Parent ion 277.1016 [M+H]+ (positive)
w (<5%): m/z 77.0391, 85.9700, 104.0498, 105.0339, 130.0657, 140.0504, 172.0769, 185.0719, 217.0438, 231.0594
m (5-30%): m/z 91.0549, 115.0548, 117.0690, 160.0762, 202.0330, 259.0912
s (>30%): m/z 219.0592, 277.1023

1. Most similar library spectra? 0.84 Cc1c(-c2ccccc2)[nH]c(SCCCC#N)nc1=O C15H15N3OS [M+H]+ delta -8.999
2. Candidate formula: C14H16N2O2S
3. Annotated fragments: 259.0912 C14H15N2OS+, 219.0592 C11H11N2OS+, 202.0330 C11H8NOS+, 185.0719 C11H9N2O+
4. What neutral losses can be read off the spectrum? H2O (water) to 259.0912
5. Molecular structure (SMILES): C(CCO)Sc1nc(=O)c(C)c(-c2ccccc2)[nH]1
6. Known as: 2-[(3-hydroxypropyl)sulfanyl]-5-methyl-6-phenyl-1,4-dihydropyrimidin-4-one
7. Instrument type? Bruker timsTOF Pro 2
8. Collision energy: 20/40/60 eV combined
9. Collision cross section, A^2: 159.8
